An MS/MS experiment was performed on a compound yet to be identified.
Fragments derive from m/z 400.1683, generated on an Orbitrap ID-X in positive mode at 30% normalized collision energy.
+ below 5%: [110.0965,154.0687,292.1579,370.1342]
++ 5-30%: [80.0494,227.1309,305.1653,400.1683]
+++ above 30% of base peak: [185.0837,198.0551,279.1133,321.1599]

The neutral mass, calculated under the [M+H]+ assumption, is 400.1683 - 1.0073 = 399.1610 Da.
Tolerance 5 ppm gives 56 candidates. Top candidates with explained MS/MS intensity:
C16H26ClN7OS +0.5 ppm, 95%
C15H26N7O2PS +1.0 ppm, 95%
C21H25N3O3S -1.6 ppm, 100%
C14H22FN9O2S +2.3 ppm, 95%
C21H25N3O3S explains the most fragment signal, so it is taken as the formula (-1.6 ppm, 11 rings plus double bonds).
Product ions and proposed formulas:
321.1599 C20H21N2O2+, loss of CH5NOS
305.1653 C20H21N2O+, loss of CH5NO2S
279.1133 C17H15N2O2+, loss of C4H11NOS
227.1309 C15H17NO+, loss of C6H9N2O2S
198.0551 C12H8NO2+, loss of C9H18N2OS
185.0837 C12H11NO+, loss of C9H15N2O2S
80.0494 C5H6N+, loss of C16H20N2O3S
Fragments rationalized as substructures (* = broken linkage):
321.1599 *CCCC1(C*)CCCN1C(=O)c1cccc(Oc2ccccn2)c1
198.0551 *C(=O)c1cccc(Oc2ccccn2)c1
80.0494 *c1ccccn1
Taken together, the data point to CN=S1(=O)CCCC2(CCCN2C(=O)c2cccc(Oc3ccccn3)c2)C1 (C21H25N3O3S).
